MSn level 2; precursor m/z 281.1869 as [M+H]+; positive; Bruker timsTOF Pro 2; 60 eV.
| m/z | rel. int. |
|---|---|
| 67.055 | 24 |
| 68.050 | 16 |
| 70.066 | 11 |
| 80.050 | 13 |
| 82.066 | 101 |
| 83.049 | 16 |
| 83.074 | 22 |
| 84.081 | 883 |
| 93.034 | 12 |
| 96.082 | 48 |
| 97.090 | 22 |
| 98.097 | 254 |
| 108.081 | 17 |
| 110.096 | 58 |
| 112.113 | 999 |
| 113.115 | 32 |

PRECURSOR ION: C15H25N2O3+
FRAGMENTS: 112.113 C7H14N+, 110.096 C7H12N+, 98.097 C6H12N+, 84.081 C5H10N+, 82.066 C5H8N+
FORMULA: C15H24N2O3
RDBE: 5
GROUPS: carboxylic acid; amide; tertiary amine; pyrrolidine
SMILES: O=C(N(C)CC1CCCN1CC)C1(C(=O)O)CC=CC1
NAME: 1-{[(1-ethylpyrrolidin-2-yl)methyl](methyl)carbamoyl}cyclopent-3-ene-1-carboxylic acid
